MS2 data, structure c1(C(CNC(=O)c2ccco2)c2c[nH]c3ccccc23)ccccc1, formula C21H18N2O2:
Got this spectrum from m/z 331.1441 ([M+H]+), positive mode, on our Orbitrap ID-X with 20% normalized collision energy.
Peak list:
95.0124 13 C5H3O2+
105.0331 2
146.0596 3 C9H8NO+
171.0801 6
214.0859 80 C13H12NO2+
220.1117 100 C16H14N+
